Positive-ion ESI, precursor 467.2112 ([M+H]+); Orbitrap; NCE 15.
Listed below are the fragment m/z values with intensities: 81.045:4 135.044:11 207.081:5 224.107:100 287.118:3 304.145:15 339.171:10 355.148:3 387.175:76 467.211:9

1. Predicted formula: C25H30N4O3S
2. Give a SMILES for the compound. COC(=O)C(CCSC)NC(=O)c1ccc(CNCc2cnc[nH]2)cc1-c1ccccc1C
